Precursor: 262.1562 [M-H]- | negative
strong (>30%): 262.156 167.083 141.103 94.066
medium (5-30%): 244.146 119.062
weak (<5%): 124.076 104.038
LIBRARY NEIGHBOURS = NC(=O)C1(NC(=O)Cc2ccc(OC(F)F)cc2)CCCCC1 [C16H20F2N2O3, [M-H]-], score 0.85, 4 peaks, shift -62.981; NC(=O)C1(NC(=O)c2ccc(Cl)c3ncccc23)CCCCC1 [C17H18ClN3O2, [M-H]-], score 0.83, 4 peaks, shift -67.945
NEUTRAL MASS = 263.1634
FORMULA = C14H21N3O2
PRECURSOR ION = C14H20N3O2-
SMILES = CCc1[nH]ccc1C(=O)NC1(C(N)=O)CCCCC1
INSTRUMENT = Bruker timsTOF Pro 2
COLLISION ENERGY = stepped 20/40/60 eV
CCS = 165.3
